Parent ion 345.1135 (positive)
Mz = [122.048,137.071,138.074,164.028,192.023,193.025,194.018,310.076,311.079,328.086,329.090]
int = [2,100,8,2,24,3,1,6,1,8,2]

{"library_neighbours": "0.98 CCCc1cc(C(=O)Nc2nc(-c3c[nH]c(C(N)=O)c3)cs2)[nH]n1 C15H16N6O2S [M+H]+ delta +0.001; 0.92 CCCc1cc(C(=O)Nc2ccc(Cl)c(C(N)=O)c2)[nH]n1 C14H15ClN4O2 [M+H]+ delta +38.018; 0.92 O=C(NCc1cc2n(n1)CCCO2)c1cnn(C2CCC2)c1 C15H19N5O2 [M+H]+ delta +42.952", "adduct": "[M+H]+", "formula": "C15H16N6O2S", "fragments": "328.086 C15H14N5O2S+, 310.076 C15H12N5OS+, 192.023 C8H6N3OS+, 137.071 C7H9N2O+", "neutral_losses": "H3N (ammonia) to 328.086", "smiles": "CC(C)c1cc(C(=O)Nc2nc(-c3c[nH]c(C(N)=O)c3)cs2)n[nH]1", "instrument": "Bruker timsTOF Pro 2", "collision_energy": "40 eV", "ccs": "188.9"}
